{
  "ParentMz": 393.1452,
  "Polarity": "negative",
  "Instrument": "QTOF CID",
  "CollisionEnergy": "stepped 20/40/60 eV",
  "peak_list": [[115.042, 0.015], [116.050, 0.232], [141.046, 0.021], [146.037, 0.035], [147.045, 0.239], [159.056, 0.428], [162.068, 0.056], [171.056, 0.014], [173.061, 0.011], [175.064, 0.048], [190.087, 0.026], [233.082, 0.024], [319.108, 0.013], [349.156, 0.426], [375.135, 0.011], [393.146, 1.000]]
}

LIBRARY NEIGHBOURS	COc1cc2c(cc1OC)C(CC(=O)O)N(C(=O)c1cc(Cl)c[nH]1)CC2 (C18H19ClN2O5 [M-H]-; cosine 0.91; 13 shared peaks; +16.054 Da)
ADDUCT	[M-H]-
NEUTRAL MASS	394.1529
FORMULA	C22H22N2O5
PRECURSOR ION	C22H21N2O5-
FRAGMENTS	349.156 C21H21N2O3-, 162.068 C10H10O2-, 159.056 C9H7N2O-, 147.045 C9H7O2-, 116.050 C8H6N-
SMILES	C1Cc2cc(OC)c(OC)cc2C(CC(=O)O)N1C(=O)c1cc2ccccc2[nH]1
NAME	2-[2-(1H-indole-2-carbonyl)-6,7-dimethoxy-1,2,3,4-tetrahydroisoquinolin-1-yl]acetic acid
